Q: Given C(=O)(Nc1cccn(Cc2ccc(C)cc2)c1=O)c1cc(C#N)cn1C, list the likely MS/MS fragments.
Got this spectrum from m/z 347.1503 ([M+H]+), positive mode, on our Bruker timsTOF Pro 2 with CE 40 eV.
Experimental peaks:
(77.0388,5) C6H5+ | (79.0543,6) C6H7+ | (103.0550,6) C8H7+ | (105.0704,100) C8H9+ | (133.0403,5) C7H5N2O+
Collision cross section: 192.4
